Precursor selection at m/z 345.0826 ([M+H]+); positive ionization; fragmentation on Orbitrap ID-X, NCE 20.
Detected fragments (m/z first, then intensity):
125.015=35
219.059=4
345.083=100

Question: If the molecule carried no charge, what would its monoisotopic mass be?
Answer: 344.0750
Question: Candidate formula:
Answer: C18H17ClN2OS
Question: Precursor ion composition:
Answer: C18H18ClN2OS+
Question: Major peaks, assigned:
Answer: 219.059 C11H11N2OS+; 125.015 C7H6Cl+
Question: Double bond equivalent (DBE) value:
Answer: 11
Question: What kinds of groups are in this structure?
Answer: benzene ring, thiophene, pyrimidine, aryl chloride
Question: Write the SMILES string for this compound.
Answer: CC1CCc2c(sc3ncn(Cc4ccc(Cl)cc4)c(=O)c23)C1
